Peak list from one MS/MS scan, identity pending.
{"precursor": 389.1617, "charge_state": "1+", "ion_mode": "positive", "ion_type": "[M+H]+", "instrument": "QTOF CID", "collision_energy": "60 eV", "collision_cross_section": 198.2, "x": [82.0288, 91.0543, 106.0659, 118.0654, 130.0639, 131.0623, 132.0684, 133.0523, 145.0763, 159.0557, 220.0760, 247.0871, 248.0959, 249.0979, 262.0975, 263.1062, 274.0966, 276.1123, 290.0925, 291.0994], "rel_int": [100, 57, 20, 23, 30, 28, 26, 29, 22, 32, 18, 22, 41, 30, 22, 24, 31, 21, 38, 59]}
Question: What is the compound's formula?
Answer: C22H20N4O3
Question: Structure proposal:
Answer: COc1ccccc1-c1cc(NC(=O)c2cc(C)no2)n(-c2ccc(C)cc2)n1
